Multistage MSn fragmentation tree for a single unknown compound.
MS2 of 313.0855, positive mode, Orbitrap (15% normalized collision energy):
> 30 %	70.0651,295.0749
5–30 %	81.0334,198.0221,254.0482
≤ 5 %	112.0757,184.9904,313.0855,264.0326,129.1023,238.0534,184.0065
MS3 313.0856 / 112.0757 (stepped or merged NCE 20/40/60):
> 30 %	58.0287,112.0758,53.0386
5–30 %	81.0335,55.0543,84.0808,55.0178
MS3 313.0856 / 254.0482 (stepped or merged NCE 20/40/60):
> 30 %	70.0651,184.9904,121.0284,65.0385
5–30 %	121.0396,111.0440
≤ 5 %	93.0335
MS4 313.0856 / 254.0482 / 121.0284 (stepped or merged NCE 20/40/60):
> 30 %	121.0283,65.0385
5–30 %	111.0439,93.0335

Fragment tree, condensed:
C13H17N2O5S+, minus C7H7NO4S gives C6H10NO+
C13H17N2O5S+, minus C2H5NO gives C11H12NO4S+, minus C4H7NO2S gives C7H5O2+
Which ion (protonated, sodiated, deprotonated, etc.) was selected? [M+H]+. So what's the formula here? C13H16N2O5S. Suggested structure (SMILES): CNC(=O)C1CCCN1S(=O)(=O)c1ccccc1C(=O)O.
